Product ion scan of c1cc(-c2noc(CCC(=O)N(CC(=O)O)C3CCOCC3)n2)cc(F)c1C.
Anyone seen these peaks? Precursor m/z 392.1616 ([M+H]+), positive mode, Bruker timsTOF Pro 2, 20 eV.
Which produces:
high [>30%]: [205.077 [C11H10FN2O+], 233.073 [C12H10FN2O2+], 392.162 [C19H23FN3O5+]]
mid [5-30%]: [85.065 [C5H9O+], 112.040 [C5H6NO2+], 114.092 [C6H12NO+], 140.034 [C6H6NO3+], 158.045 [C6H8NO4+], 160.098 [C7H14NO3+], 242.103, 308.104 [C14H15FN3O4+], 374.151 [C19H21FN3O4+]]
Collision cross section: 194.6
